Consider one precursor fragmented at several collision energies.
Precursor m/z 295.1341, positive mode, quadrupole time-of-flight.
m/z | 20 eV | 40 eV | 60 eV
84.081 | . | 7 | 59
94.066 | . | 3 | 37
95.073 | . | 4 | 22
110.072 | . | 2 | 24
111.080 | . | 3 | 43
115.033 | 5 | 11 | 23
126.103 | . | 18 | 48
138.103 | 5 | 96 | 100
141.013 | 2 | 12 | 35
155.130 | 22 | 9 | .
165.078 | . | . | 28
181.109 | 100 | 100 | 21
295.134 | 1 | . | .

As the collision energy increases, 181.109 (C8H13N4O+) gives way to 138.103 (C7H12N3+) as the dominant ion.
- Which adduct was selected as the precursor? [M+H]+
- Annotated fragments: 181.109 C8H13N4O+, 165.078 C7H9N4O+, 155.130 C7H15N4+, 141.013 C5H5N2OS+, 138.103 C7H12N3+, 126.103 C6H12N3+, 115.033 C4H7N2S+, 110.072 C5H8N3+
- Formula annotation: C12H18N6OS
- Best-matching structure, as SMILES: Cc1csc(NC(=O)NCc2nnc(C(C)C)n2C)n1
